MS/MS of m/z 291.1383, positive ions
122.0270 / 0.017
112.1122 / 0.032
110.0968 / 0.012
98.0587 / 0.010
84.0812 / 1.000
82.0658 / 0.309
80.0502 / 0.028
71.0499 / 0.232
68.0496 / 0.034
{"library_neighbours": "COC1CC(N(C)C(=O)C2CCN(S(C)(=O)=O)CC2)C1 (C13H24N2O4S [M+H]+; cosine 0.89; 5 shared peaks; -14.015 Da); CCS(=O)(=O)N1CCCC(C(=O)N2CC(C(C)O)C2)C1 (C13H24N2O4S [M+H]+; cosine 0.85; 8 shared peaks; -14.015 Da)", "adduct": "[M+H]+", "neutral_mass": "290.1300", "formula": "C12H22N2O4S", "diagnostic_ions": "84.0812 = tetrahydropyridinium (piperidine type)", "smiles": "CCS(=O)(=O)N1CCC(NC(=O)C2CCCO2)CC1", "instrument": "Bruker timsTOF Pro 2", "collision_energy": "60 eV"}
